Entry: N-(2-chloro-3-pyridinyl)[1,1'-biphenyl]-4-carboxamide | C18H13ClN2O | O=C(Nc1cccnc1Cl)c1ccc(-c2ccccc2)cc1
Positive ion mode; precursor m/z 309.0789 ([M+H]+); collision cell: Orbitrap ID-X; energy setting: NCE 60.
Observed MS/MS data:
strong (>30%): 153.070 180.081 181.065 245.107 273.102
medium (5-30%): 56.049 94.029 152.062 179.073 218.096 228.081 244.098 255.091
